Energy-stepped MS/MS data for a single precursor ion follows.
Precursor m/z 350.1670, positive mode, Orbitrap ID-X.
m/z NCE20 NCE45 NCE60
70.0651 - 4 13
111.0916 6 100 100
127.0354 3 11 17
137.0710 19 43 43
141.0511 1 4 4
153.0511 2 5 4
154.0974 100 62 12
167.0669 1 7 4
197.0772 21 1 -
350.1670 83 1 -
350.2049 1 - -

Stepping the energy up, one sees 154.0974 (C7H12N3O+) lose its lead to 111.0916 (C6H11N2+).
{"adduct": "[M+H]+", "fragments": "197.0772 C11H11F2O+, 154.0974 C7H12N3O+, 137.0710 C7H9N2O+, 127.0354 C7H5F2+, 111.0916 C6H11N2+, 70.0651 C4H8N+", "formula": "C18H21F2N3O2", "smiles": "Cc1nn(C)c(C)c1C(=O)NC1(c2ccc(F)cc2F)CCOCC1"}
